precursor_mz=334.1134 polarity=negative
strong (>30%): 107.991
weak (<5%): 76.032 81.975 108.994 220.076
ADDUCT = [M-H]-
NEUTRAL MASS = 335.1205
FORMULA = C18H17N5S
SMILES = N#Cc1csc(CNc2ccc(-c3nnc4n3CCCC4)cc2)c1
INSTRUMENT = Bruker timsTOF Pro 2
COLLISION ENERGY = 60 eV
CCS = 204.1
